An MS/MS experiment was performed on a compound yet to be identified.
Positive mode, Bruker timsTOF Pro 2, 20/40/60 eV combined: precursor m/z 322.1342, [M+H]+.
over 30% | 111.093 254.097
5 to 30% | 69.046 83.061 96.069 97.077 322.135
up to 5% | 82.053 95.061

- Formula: C14H19N5O2S
- Please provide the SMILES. C(C)N1CCN(S(=O)(=O)c2cccnc2)CC1c1ncc[nH]1
